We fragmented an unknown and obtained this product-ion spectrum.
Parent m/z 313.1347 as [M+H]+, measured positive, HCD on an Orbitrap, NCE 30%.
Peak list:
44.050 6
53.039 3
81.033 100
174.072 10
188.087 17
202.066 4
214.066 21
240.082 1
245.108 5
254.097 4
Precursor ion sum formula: C18H18FN2O2+
MolecularFormula: C18H17FN2O2
Groups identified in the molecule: amide; benzene ring; furan; aryl fluoride
Output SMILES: CN(Cc1ccco1)C(=O)Cc1cccn1-c1ccc(F)cc1
Compound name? 2-[1-(4-FLUOROPHENYL)-1H-PYRROL-2-YL]-N-[(FURAN-2-YL)METHYL]-N-METHYLACETAMIDE
